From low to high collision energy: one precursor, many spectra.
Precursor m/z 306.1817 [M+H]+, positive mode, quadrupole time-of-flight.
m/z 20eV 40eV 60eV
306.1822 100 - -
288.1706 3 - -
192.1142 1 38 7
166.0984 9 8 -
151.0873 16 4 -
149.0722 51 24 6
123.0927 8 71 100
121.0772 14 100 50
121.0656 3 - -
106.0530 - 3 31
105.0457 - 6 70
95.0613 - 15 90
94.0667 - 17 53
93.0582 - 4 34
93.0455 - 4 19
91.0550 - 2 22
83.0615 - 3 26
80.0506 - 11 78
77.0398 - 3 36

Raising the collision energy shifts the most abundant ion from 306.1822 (C16H24N3O3+) to 123.0927 (C7H11N2+).
formula	C16H23N3O3
name	4-cyclopropyl-N-[(1R,3R)-3-hydroxy-7-oxaspiro[3.5]nonan-1-yl]-1-methyl-1H-pyrazole-5-carboxamide
smiles	Cn1ncc(C2CC2)c1C(=O)NC1CC(O)C12CCOCC2
